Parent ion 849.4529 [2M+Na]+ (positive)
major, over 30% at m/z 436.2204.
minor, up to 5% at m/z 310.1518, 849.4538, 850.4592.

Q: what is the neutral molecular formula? C23H31N3O4. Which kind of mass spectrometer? Bruker timsTOF Pro 2. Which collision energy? 20/40/60 eV combined. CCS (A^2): 281.3.
